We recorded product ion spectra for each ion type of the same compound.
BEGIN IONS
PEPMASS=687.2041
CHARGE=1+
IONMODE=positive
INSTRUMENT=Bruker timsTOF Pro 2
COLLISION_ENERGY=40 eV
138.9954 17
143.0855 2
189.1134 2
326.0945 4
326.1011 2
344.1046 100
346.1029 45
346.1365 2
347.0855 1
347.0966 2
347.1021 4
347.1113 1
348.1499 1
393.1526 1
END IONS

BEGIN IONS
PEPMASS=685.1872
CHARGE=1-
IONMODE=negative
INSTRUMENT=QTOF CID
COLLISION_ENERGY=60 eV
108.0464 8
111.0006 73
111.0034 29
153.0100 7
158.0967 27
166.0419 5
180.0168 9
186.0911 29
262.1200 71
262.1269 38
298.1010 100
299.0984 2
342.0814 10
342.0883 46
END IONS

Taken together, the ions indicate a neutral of 343.0984 from 687.2041 as [2M+H]+, 343.0972 from 685.1872 as [2M-H]-.
- Candidate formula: C19H18ClNO3
- Annotate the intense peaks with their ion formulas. from the [2M-H]- precursor, 298.1010 C18H17ClNO-; 186.0911 C12H12NO-; 158.0967 C11H12N-; 111.0006 C6H4Cl-; 108.0464 C6H6NO-
- Propose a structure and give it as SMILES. OC(=O)c1ccccc1C1CCN(C(=O)c2ccc(Cl)cc2)CC1
